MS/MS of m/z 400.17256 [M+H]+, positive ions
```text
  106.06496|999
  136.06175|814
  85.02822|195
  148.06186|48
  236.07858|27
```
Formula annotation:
C18H21N7O4
Best-matching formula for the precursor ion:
C18H22N7O4+
Main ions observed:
148.06186 C6H6N5+, 136.06175 C5H6N5+, 106.06496 C7H8N+, 85.02822 C4H5O2+
Structurally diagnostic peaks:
136.06175 = protonated adenine
So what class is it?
Nucleosides, nucleotides, and analogues > Purine nucleosides
What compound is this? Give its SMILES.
CNC(=O)C1OC(n2cnc3c(NCc4ccc(N)cc4)ncnc32)C(O)C1O
What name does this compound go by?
Ab-meca
Instrument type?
Orbitrap ID-X
Energy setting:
60% (normalized)
